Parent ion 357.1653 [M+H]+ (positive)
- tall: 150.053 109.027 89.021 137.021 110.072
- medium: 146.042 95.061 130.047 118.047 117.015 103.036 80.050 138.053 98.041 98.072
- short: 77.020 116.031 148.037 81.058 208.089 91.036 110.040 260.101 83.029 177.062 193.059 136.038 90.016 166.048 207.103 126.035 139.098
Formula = C15H19F3N6O
Fragments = 150.053 C6H7F3N+, 130.047 C6H6F2N+, 118.047 C5H6F2N+, 109.027 C4H4F3+, 89.021 C4H3F2+
Groups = tertiary amine; pyrrolidine; trifluoromethyl
Smiles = CCc1nc(CN2CCC(c3nc(C4CC4)no3)(C(F)(F)F)C2)n[nH]1
Instrument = Bruker timsTOF Pro 2
Collision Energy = 60 eV
Ccs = 179.3
